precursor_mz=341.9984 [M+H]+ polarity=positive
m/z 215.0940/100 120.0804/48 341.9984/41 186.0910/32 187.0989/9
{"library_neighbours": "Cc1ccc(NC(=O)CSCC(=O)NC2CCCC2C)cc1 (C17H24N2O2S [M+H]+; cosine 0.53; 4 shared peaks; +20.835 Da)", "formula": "C13H12INO2", "fragments": "215.0940 C13H13NO2+, 187.0989 C12H13NO+, 186.0910 C12H12NO+, 120.0804 C8H10N+", "name": "N-(4-iodo-2,5-dimethylphenyl)-2-furamide", "smiles": "Cc1cc(NC(=O)c2ccco2)c(C)cc1I", "instrument": "Orbitrap ID-X", "collision_energy": "NCE 20"}
